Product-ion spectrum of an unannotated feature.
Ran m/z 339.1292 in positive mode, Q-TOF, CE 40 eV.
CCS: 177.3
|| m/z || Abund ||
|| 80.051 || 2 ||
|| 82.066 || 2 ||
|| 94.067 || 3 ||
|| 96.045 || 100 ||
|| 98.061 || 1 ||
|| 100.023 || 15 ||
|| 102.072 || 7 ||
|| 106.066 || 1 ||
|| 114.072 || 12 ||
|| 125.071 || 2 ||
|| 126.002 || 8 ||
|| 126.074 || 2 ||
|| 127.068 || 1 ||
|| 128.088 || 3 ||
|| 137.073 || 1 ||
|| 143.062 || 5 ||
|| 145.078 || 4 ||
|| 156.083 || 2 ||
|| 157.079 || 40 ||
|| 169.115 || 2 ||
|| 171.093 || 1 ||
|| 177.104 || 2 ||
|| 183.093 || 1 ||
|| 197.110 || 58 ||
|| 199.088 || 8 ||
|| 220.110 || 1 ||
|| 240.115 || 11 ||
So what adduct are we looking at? [M+H]+
Elemental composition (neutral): C15H19FN4O2S
Anyone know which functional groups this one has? tertiary amine, urea, pyrrolidine, thiophene
Assigned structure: C1(CNC(=O)Nc2ccsc2)CC(F)CN1Cc1cc(C)no1
